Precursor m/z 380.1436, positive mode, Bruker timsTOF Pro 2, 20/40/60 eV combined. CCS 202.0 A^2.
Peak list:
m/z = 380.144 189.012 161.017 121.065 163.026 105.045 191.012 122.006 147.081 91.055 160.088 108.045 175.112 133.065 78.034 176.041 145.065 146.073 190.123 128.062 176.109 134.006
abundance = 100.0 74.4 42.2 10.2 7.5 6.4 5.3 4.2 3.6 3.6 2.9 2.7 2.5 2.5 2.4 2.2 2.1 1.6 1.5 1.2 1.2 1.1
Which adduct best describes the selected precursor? [M+H]+. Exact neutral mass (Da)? 379.1354. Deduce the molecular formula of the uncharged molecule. C21H21N3O2S. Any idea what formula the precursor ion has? C21H22N3O2S+. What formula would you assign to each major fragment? 189.012 C9H5N2OS+; 161.017 C8H5N2S+; 121.065 C8H9O+. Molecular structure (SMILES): COc1cccc(C2CCN(C(=O)c3cnc(-c4ccccn4)s3)CC2)c1.
